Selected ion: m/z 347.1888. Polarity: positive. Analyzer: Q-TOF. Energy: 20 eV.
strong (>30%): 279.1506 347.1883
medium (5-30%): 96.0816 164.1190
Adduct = [M+H]+
Formula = C18H23FN4O2
Groups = amide, tertiary amine, benzene ring, pyrrolidine, pyrazole, aryl fluoride
Smiles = O=C(CN1CCCC1Cn1cccn1)NCCOc1cccc(F)c1
